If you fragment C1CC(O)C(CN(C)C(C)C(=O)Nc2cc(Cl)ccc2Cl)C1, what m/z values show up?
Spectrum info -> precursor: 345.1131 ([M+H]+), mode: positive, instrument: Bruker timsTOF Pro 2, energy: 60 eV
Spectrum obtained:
105.0702 [100]; 81.0700 [80] C6H9+; 79.0544 [58] C6H7+; 72.0810 [52] C4H10N+; 133.0656 [31]; 156.1387 [27] C9H18NO+; 77.0388 [26] C6H5+; 103.0543 [16]; 173.9875 [12] C7H6Cl2N+; 138.1279 [7] C9H16N+; 110.0965 [5] C7H12N+; 153.0341 [5]; 188.0040 [3] C8H8Cl2N+; 68.0499 [3] C4H6N+; 83.0730 [3] C5H9N+; 82.0649 [3] C5H8N+; 112.1116 [3] C7H14N+; 152.0276 [3] C8H7ClN+; 70.0657 [3] C4H8N+
